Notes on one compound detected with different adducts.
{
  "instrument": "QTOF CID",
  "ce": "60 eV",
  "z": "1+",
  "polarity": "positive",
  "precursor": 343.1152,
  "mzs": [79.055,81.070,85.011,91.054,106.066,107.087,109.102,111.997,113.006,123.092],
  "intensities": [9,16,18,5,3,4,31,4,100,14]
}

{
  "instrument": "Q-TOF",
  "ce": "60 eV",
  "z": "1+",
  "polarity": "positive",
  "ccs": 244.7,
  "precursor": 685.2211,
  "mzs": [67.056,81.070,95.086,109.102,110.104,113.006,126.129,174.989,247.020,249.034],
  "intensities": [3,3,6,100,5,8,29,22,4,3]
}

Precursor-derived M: 342.1079 from 343.1152 as [M+H]+, 342.1069 from 685.2211 as [2M+H]+.
Formula: C15H22N2O3S2
Determine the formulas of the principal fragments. from the [M+H]+ precursor, 123.092 C7H11N2+; 109.102 C8H13+; 85.011 C4H5S+; 81.070 C6H9+; 79.055 C6H7+
Suggested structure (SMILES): CS(=O)(=O)c1ccc(CNC(=O)NCC2CCCC23CC3)s1
